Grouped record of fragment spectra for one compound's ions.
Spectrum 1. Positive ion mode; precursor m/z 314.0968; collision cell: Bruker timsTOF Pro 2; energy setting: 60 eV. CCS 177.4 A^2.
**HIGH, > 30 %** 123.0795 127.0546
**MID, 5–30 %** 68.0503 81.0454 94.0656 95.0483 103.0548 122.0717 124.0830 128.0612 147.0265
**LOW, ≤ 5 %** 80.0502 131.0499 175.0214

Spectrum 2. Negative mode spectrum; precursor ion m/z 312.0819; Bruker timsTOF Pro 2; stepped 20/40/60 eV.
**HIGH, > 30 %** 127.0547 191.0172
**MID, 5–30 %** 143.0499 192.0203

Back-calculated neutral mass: 313.0895 from 314.0968 as [M+H]+, 313.0892 from 312.0819 as [M-H]-.
1. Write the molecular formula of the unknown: C16H15N3O2S
2. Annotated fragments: from the [M-H]- precursor, 191.0172 C10H7O2S-
3. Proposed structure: O=S(=O)(Cc1nc(C2CC2)n[nH]1)c1ccc2ccccc2c1
4. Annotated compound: 3-cyclopropyl-5-[(naphthalene-2-sulfonyl)methyl]-1H-1,2,4-triazole
